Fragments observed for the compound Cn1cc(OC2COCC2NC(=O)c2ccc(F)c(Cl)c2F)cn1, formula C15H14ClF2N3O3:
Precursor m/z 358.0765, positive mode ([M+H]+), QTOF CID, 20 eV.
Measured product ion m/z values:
358.0768 : 100 C15H15ClF2N3O3+, 167.0821 : 55, 174.9762 : 42 C7H2ClF2O+, 340.0670 : 25 C15H13ClF2N3O2+, 149.0714 : 20 C8H9N2O+, 192.0028 : 11 C7H5ClF2NO+, 322.0560 : 9 C15H11ClF2N3O+, 314.0502 : 8 C13H11ClF2N3O2+
